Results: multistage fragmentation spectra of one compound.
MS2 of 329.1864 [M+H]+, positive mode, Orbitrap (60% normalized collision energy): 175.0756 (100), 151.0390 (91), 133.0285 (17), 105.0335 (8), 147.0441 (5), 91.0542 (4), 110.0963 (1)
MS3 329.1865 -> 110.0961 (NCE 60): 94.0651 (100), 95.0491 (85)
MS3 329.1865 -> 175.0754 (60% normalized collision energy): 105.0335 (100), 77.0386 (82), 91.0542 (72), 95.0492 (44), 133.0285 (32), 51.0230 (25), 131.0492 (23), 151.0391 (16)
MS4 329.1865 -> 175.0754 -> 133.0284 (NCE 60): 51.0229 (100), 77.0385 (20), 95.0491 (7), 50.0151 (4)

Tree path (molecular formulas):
C19H25N2O3+ -(C12H13NO3)-> C7H12N+
C19H25N2O3+ -(C8H14N2O)-> C11H11O2+ -(C3H6)-> C8H5O2+
FORMULA: C19H24N2O3
SMILES: CC1(C)COc2c(C(=O)N3CCC4(CC3)CNC(=O)C4)cccc21
